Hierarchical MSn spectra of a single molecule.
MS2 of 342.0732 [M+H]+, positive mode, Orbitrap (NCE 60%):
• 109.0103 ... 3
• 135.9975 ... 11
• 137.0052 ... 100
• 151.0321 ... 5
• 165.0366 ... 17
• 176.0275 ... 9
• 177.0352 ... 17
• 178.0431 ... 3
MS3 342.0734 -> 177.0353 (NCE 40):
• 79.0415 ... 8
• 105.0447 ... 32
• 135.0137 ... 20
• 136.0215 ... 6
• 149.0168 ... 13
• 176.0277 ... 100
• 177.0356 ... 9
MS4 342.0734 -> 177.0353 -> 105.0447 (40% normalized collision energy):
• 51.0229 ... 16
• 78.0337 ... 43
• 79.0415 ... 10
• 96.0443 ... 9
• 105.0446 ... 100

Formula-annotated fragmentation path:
C17H16N3OS2+ -(C9H9OS)-> C8H7N3S+
Formula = C17H15N3OS2
Smiles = CCSc1ccc(C(=O)Nc2nc(-c3cccnc3)cs2)cc1
